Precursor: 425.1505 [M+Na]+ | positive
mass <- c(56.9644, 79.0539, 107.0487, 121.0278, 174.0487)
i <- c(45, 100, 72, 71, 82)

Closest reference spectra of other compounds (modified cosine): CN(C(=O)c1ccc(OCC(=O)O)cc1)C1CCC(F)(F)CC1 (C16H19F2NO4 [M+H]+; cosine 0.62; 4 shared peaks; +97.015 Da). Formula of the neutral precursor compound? C21H26N2O4S. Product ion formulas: 121.0278 C7H5O2+; 107.0487 C7H7O+; 79.0539 C6H7+. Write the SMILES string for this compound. CCCCOc1ccc(C(=O)Nc2cc(N3CCCS3(=O)=O)ccc2C)cc1. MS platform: Orbitrap ID-X. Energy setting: 60% (normalized).
